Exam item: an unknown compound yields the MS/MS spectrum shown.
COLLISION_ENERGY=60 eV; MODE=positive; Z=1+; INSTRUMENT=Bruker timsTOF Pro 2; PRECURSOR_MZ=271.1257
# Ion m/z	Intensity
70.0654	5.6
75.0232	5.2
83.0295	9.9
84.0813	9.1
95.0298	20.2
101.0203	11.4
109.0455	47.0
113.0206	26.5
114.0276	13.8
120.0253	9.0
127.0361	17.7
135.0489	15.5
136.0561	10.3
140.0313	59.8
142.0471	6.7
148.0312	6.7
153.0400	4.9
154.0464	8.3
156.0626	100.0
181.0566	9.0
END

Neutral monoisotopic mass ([M+H]+): 271.1257 - 1.0073 = 270.1184 Da
Formula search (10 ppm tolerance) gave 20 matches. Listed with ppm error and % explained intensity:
C8H22N4O2S2 0.0 ppm, 71%
C13H16F2N2O2 +1.6 ppm, 98%
C10H23ClN2O2S +5.7 ppm, 65%
C6H13F3N8O +7.3 ppm, 85%
C13H16F2N2O2 explains the most fragment signal, so it is taken as the formula (+1.6 ppm, 6 rings plus double bonds).
So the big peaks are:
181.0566 C9H7F2N2+, loss of C4H10O2
156.0626 C8H8F2N+, loss of C5H9NO2
154.0464 C8H6F2N+, loss of C5H11NO2
140.0313 C7H4F2N+, loss of C6H13NO2
136.0561 C8H7FN+, loss of C5H10FNO2
127.0361 C7H5F2+, loss of C6H12N2O2
114.0276 C6H4F2+, loss of C7H13N2O2
113.0206 C6H3F2+, loss of C7H14N2O2
84.0813 C5H10N+, loss of C8H7F2NO2
Suggested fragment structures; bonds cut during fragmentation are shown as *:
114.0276 *c1cc(F)ccc1F
113.0206 *c1cc(F)ccc1F
Formula C13H16F2N2O2 - structure CC(C(=O)O)N1CCN(c2cc(F)ccc2F)CC1.
